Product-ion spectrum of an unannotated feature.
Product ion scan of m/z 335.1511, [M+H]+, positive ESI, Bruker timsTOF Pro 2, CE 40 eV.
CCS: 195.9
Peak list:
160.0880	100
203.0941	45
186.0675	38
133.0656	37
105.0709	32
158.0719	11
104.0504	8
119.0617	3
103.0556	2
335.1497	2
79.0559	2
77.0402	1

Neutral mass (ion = [M+H]+): 335.1511 - 1.0073 = 334.1438 Da.
We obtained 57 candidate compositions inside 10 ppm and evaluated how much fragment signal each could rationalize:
C12H18N10S +0.5 ppm, 100%
C16H19FN4O3 -0.9 ppm, 100%
C19H18N4O2 +2.5 ppm, 100%
C14H19ClN8 +5.1 ppm, 100%
C12H15FN10O +7.2 ppm, 100%
Spectrum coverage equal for C19H18N4O2 and C12H18N10S. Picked C19H18N4O2, +2.5 ppm, RDBE 13.
Interpretation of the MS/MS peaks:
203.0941 C10H11N4O+, loss of C9H8O
186.0675 C10H8N3O+, loss of C9H11NO
160.0880 C9H10N3+, loss of C10H9NO2
158.0719 C9H8N3+, loss of C10H11NO2
133.0656 C9H9O+, loss of C10H10N4O
105.0709 C8H9+, loss of C11H10N4O2
104.0504 C7H6N+, loss of C12H13N3O2
Substructures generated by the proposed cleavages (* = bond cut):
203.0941 *NC(=O)c1ccc(-c2ncn(C)n2)cc1
186.0675 *C(=O)c1ccc(-c2ncn(C)n2)cc1
160.0880 *c1ccc(-c2ncn(C)n2)cc1
158.0719 *c1ccc(-c2ncn(C)n2)cc1
The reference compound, Cn1cnc(-c2ccc(C(=O)NC3CCOc4ccccc43)cc2)n1, has the formula C19H18N4O2.
